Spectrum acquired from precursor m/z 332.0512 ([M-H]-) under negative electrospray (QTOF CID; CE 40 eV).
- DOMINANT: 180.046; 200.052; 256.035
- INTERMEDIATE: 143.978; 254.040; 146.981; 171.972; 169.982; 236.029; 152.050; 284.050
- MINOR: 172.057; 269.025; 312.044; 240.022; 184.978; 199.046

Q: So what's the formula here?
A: C14H14ClF2NO4
Q: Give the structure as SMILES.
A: COCC1(C(=O)O)CCCN1C(=O)c1ccc(F)c(Cl)c1F
Q: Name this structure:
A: 1-(3-chloro-2,4-difluorobenzoyl)-2-(methoxymethyl)pyrrolidine-2-carboxylic acid
